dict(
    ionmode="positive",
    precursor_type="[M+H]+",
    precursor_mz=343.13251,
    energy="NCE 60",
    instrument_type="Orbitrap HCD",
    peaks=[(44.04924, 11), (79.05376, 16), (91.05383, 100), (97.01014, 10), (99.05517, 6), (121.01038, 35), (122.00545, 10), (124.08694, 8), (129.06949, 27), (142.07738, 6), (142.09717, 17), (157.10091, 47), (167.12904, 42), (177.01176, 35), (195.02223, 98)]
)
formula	C16H18N6OS
smiles	C1Cn2c(nnc2C(C)C)CN1C(=O)c1cc(-c2cccs2)[nH]n1
name	5-[3-(PROPAN-2-YL)-5H,6H,7H,8H-[1,2,4]TRIAZOLO[4,3-A]PYRAZINE-7-CARBONYL]-3-(THIOPHEN-2-YL)-1H-PYRAZOLE
